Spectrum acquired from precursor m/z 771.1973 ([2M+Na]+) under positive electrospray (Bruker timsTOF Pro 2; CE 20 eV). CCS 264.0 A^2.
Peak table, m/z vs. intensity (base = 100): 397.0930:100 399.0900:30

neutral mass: 374.1033
formula: C19H19ClN2O4
